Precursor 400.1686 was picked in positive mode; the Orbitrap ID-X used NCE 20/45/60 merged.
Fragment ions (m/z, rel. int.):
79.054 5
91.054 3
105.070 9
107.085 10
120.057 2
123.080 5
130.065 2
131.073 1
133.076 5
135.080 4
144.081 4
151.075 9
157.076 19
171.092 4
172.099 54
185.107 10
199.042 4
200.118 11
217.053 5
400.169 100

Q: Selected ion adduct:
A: [M+H]+
Q: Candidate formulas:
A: C13H26F5N3O3S (-0.5 ppm), C19H27FNO5P (+0.6 ppm), C21H25N3O3S (-0.8 ppm), C12H27FN7O3PS (-1.1 ppm); 56 CHNOPSFCl formulas within 5 ppm
Q: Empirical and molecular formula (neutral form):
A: C21H25N3O3S
Q: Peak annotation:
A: 200.118 C12H14N3+, 185.107 C12H13N2+, 172.099 C11H12N2+, 157.076 C10H9N2+, 123.080 C8H11O+, 107.085 C8H11+, 105.070 C8H9+, 79.054 C6H7+
Q: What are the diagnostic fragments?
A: 91.054 = benzyl/tropylium
Q: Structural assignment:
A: COc1cc(C)c(C)cc1S(=O)(=O)NCCc1ccc(-c2ccnn2C)cc1
